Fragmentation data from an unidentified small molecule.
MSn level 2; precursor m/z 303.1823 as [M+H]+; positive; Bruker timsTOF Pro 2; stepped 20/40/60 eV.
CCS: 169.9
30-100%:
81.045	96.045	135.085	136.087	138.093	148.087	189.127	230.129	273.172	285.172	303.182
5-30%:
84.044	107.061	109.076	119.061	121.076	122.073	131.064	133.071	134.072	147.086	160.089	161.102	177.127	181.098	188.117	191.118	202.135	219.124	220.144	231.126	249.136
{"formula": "C16H22N4O2", "smiles": "Cc1cnc(CNC2CCOC2c2ccnn2CC2CC2)o1"}
